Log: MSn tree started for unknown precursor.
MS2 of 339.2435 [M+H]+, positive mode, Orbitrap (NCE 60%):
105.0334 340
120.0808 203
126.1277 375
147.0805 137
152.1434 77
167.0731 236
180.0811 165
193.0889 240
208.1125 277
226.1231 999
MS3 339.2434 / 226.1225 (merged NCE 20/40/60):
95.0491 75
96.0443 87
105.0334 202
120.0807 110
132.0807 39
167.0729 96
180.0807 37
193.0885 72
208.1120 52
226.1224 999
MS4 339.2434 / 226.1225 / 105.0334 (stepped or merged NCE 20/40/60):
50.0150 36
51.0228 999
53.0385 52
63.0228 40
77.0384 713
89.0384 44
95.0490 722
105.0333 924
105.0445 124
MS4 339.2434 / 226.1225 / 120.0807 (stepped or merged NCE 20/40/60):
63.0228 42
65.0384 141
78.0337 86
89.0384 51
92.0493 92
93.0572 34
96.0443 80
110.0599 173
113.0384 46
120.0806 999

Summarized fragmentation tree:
C22H31N2O+, minus C7H15N gives C15H16NO+, minus C8H11N gives C7H5O+
C22H31N2O+, minus C7H15N gives C15H16NO+, minus C7H6O gives C8H10N+
formula	C22H30N2O
smiles	C1CCC(C)N(CCCC(O)(c2ccccc2)c2ccccn2)C1C
name	Pirmenol
